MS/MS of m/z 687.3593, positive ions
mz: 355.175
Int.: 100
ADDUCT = [2M+Na]+
FORMULA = C17H24N4O3
FRAGMENTS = 355.175 C17H24N4NaO3+
INSTRUMENT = Bruker timsTOF Pro 2
COLLISION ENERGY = 40 eV
CCS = 255.9
